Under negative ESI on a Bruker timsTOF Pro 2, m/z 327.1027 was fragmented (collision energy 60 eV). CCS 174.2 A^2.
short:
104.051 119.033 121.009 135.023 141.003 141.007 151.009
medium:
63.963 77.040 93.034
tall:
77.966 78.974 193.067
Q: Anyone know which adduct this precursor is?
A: [M-H]-
Q: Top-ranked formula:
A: C14H20N2O5S
Q: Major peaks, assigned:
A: 78.974 HNO2S-; 77.966 NO2S-; 63.963 O2S-
Q: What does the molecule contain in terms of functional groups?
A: carboxylic acid, sulfonamide, benzene ring, morpholine
Q: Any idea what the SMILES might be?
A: CC1(C)CN(S(=O)(=O)NCc2cccc(C(=O)O)c2)CCO1
Q: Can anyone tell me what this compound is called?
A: 3-({[(2,2-dimethylmorpholin-4-yl)sulfonyl]amino}methyl)benzoic acid
